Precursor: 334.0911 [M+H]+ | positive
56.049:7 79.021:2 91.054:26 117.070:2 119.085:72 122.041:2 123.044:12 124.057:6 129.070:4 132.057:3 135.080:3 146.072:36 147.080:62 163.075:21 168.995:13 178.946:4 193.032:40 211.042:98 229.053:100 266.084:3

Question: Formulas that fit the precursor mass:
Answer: C10H16N5O6P (0.0 ppm), C14H17F2NO4S (-2.4 ppm), C13H15F3N3O2P (-4.7 ppm); 38 CHNOPSFCl formulas within 5 ppm
Question: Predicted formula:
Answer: C14H17F2NO4S
Question: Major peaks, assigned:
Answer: 211.042 C10H11O3S+, 193.032 C10H9O2S+, 147.080 C10H11O+, 146.072 C10H10O+, 119.085 C9H11+
Question: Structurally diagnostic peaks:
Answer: 91.054 = benzyl/tropylium
Question: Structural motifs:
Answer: sulfonamide, benzene ring
Question: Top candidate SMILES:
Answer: CC1(C)Cc2cccc(S(=O)(=O)N3CC(OC(F)F)C3)c2O1
Question: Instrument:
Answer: Orbitrap ID-X
Question: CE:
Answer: NCE 30
